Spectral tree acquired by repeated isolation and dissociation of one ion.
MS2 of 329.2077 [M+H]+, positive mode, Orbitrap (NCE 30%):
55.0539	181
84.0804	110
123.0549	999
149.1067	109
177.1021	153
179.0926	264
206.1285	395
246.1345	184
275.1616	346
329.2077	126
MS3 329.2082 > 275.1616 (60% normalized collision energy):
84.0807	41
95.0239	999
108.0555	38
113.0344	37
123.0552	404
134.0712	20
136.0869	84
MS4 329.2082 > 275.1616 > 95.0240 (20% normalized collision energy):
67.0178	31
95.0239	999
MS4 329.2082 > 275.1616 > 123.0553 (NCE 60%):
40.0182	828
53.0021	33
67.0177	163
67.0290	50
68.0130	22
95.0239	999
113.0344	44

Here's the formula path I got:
C17H25N6O+ -(C4H6)-> C13H19N6O+ -(C9H16N4)-> C4H3N2O+
C17H25N6O+ -(C4H6)-> C13H19N6O+ -(C7H12N4)-> C6H7N2O+
Question: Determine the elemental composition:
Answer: C17H24N6O
Question: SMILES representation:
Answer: CCn1nccc1C(=O)N1CCCCC1c1nncn1CC1CC1
Question: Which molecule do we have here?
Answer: 2-[4-(CYCLOPROPYLMETHYL)-4H-1,2,4-TRIAZOL-3-YL]-1-(1-ETHYL-1H-PYRAZOLE-5-CARBONYL)PIPERIDINE
